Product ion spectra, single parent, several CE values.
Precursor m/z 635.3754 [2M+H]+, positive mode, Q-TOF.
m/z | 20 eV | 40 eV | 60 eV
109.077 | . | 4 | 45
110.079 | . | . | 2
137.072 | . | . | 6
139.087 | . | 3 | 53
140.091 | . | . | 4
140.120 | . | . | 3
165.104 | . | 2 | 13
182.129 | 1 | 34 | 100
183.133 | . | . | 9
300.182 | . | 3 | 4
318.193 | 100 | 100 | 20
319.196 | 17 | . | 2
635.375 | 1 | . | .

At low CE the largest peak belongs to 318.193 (C16H24N5O2+); by high CE, 182.129 (C9H16N3O+) is largest.
1. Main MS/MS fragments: 318.193 C16H24N5O2+, 182.129 C9H16N3O+, 165.104 C9H13N2O+, 139.087 C7H11N2O+, 109.077 C6H9N2+
2. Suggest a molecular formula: C16H23N5O2
3. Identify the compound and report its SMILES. Cc1nnc(C2CCCN(C(=O)Cc3c(C)n[nH]c3C)C2C)o1
